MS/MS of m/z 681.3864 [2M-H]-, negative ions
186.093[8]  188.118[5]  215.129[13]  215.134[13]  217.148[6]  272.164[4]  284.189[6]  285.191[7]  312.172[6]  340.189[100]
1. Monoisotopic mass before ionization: 341.1964
2. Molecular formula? C17H23N7O
3. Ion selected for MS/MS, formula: C34H45N14O2-
4. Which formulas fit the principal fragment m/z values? 340.189 C17H22N7O-, 217.148 C12H17N4-, 215.129 C12H15N4-, 188.118 C11H14N3-
5. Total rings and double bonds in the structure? 10
6. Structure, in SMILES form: Cc1c(C(=O)N2CC(c3nc(C4CC4)n[nH]3)C(C3CC3)C2)nnn1C
7. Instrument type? Bruker timsTOF Pro 2
8. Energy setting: 60 eV
9. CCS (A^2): 255.9
